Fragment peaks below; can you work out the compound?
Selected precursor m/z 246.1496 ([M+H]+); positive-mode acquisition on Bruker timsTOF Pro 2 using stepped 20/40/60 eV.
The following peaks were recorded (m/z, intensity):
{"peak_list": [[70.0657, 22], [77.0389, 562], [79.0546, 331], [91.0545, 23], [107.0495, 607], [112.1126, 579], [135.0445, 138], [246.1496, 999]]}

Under [M+H]+, neutral M equals 246.1496 - 1.0073 = 245.1423 Da.
Exam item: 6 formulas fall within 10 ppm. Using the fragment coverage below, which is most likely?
C8H19N7S +0.2 ppm, 67%
C12H20FNO3 -1.6 ppm, 41%
C15H19NO2 +3.0 ppm, 100%
C10H20ClN5 +6.5 ppm, 41%
C8H16FN7O +9.3 ppm, 94%
The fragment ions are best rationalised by C15H19NO2 (delta +3.0 ppm, RDBE 7).
Peak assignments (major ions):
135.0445 C8H7O2+, loss of C7H13N
112.1126 C7H14N+, loss of C8H6O2
107.0495 C7H7O+, loss of C8H13NO
79.0546 C6H7+, loss of C9H13NO2
77.0389 C6H5+, loss of C9H15NO2; phenyl
Cleaved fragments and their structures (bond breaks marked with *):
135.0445 *C(=O)Cc1ccccc1O
112.1126 *N1CCC(C=C)CC1
107.0495 *Cc1ccccc1O
77.0389 *c1ccccc1*
Answer: 1-(4-ethenylpiperidin-1-yl)-2-(2-hydroxyphenyl)ethan-1-one; C15H19NO2; C(=C)C1CCN(C(=O)Cc2ccccc2O)CC1
